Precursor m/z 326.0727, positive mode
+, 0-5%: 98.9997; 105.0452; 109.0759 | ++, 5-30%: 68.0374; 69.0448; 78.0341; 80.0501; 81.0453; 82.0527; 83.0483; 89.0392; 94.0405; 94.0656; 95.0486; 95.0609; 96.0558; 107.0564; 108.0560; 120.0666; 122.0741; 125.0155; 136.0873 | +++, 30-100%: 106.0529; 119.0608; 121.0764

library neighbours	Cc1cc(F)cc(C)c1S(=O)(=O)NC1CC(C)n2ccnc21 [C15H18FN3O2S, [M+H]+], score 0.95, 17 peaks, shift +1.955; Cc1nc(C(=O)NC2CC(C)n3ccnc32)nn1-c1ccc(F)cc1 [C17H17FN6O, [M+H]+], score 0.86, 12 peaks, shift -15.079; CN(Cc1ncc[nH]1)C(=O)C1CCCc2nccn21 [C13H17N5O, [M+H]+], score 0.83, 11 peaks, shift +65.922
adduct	[M+H]+
neutral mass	325.0652
formula	C14H16ClN3O2S
fragments	125.0155 C7H6Cl+; 121.0764 C7H9N2+; 119.0608 C7H7N2+; 106.0529 C6H6N2+; 95.0609 C5H7N2+; 82.0527 C4H6N2+; 81.0453 C4H5N2+; 68.0374 C3H4N2+
rdbe	8
smiles	Cc1cccc(Cl)c1S(=O)(=O)NC1CC(C)n2ccnc21
instrument	Bruker timsTOF Pro 2
collision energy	60 eV
ccs	169.2
